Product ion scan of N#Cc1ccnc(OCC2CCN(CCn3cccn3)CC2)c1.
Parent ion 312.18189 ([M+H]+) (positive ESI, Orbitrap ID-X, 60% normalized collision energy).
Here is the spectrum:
54.03356 3 C3H4N+
55.05395 3 C4H7+
56.04918 9 C3H6N+
67.05386 3 C5H7+
68.04910 3 C4H6N+
69.06951 6 C5H9+
70.06475 15 C4H8N+
79.05381 3 C6H7+
81.06947 6 C6H9+
82.06472 6 C5H8N+
94.06473 3 C6H8N+
95.05994 30 C5H7N2+
95.07245 14 C6H9N+
95.08498 4 C7H11+
96.08034 4 C6H10N+
124.11162 100 C8H14N+
135.04356 3
175.04750 5
192.14913 5 C11H18N3+
244.14426 4 C14H18N3O+
